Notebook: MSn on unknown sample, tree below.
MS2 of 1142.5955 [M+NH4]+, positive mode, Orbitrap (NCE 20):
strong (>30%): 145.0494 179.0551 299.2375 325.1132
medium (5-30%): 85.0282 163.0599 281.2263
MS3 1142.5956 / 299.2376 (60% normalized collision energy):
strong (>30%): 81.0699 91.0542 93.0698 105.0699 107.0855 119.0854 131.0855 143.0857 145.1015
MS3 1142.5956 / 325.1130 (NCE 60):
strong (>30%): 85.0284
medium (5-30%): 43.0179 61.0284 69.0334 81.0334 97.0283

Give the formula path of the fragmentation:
C53H92NO25+, minus C32H61NO24 gives C21H31O+
C53H92NO25+, minus C41H71NO15 gives C12H21O10+
Q: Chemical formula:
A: C53H88O25
Q: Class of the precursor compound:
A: Steroidal glycosides
Q: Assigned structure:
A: COC1CC(OC2CCC3(C)C(=CCC4C3CCC3(C)C(C(C)O)CCC43O)C2)OC(C)C1OC1OC(C)C(OC2OC(COC3OC(COC4OC(CO)C(O)C(O)C4O)C(O)C(O)C3O)C(O)C(O)C2O)C(OC)C1O
